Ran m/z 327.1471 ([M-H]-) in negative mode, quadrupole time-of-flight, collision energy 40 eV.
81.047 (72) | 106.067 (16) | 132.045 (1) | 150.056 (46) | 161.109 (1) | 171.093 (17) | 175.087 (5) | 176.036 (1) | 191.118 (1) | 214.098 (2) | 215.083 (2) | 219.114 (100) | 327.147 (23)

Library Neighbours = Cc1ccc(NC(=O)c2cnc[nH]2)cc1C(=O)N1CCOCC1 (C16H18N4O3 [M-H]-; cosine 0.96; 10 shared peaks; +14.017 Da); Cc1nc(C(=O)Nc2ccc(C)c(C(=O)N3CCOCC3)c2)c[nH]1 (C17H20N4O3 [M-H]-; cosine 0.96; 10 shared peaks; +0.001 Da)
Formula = C17H20N4O3
Rdbe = 10
Smiles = c1(C)[nH]cnc1C(=O)Nc1ccc(C)c(C(=O)N2CCOCC2)c1
